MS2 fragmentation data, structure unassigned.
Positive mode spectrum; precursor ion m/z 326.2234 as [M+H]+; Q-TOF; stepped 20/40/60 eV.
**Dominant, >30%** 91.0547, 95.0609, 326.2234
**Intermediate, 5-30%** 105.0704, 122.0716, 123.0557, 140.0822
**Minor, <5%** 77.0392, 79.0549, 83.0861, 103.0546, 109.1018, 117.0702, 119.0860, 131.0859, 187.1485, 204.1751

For [M+H]+ the neutral molecule weighs 326.2234 - 1.0073 = 325.2161.
10 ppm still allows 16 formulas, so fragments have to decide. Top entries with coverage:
C17H28FN3O2 -1.3 ppm, 100%
C20H27N3O +2.2 ppm, 100%
C13H24FN9 +6.9 ppm, 77%
C17H31N3OS -8.2 ppm, 100%
Candidate C20H27N3O preferred (+2.2 ppm, RDBE 9); candidates such as C17H28FN3O2 achieve the same coverage only with more heteroatom kinds.
Interpretation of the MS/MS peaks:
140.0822 C6H10N3O+, loss of C14H18
123.0557 C6H7N2O+, loss of C14H21N
122.0716 C6H8N3+, loss of C14H20O
105.0704 C8H9+, loss of C12H19N3O
95.0609 C5H7N2+, loss of C15H21NO
91.0547 C7H7+, loss of C13H21N3O
83.0861 C6H11+, loss of C14H17N3O
Suggested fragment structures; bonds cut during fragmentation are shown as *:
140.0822 *NC(=O)Cc1cc(C)[nH]n1
123.0557 *C(=O)Cc1cc(C)[nH]n1
95.0609 *Cc1cc(C)[nH]n1
83.0861 *CCCCCC*
These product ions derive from Cc1cc(CC(=O)NCC2(c3ccccc3)CCCCCC2)n[nH]1, molecular formula C20H27N3O.
